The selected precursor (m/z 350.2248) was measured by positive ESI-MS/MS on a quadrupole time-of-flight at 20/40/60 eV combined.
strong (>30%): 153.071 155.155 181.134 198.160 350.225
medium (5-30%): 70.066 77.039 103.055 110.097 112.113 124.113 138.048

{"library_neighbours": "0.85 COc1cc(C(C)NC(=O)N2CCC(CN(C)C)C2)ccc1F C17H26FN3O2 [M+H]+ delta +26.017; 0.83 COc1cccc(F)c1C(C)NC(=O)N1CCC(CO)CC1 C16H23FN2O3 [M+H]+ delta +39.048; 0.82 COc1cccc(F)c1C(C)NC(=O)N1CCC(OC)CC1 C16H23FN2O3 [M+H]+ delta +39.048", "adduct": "[M+H]+", "neutral_mass": "349.2166", "candidate_formulas": "C18H33ClFNO2 (-2.5 ppm), C19H28FN3O2 (+2.8 ppm), C11H27N9O4 (-3.1 ppm), C18H36ClNOS (-8.8 ppm); 22 CHNOPSFCl formulas within 10 ppm", "formula": "C19H28FN3O2", "fragments": "198.160 C10H20N3O+; 181.134 C10H17N2O+; 155.155 C9H19N2+; 153.071 C9H10FO+; 124.113 C8H14N+; 112.113 C7H14N+; 110.097 C7H12N+; 103.055 C8H7+", "groups": "methoxy; tertiary amine; urea; benzene ring; piperidine; aryl fluoride", "smiles": "COc1cccc(F)c1C(C)NC(=O)N1CCCC2CN(C)CCC21"}
